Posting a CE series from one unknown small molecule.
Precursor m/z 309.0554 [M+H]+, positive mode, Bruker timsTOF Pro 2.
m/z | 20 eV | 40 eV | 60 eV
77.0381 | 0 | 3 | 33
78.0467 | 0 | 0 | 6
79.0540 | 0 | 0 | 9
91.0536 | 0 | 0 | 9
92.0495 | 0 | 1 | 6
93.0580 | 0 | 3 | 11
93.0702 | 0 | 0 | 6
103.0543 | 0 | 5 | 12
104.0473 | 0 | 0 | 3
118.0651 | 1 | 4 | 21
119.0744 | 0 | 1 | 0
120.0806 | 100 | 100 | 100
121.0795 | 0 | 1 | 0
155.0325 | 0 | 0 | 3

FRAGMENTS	120.0806 C8H10N+; 118.0651 C8H8N+; 103.0543 C8H7+; 93.0580 C6H7N+; 77.0381 C6H5+
FORMULA	C15H14Cl2N2O
SMILES	CC(Nc1ccccc1)C(=O)Nc1ccc(Cl)cc1Cl
NAME	N-(2,4-dichlorophenyl)-2-(phenylamino)propanamide
